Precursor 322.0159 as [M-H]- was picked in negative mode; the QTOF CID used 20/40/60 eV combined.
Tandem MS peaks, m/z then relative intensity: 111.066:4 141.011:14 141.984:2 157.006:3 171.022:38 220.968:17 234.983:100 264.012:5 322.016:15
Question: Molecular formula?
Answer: C11H14ClNO6S
Question: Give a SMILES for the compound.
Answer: COc1cc(OC)c(S(=O)(=O)N(C)CC(=O)O)cc1Cl
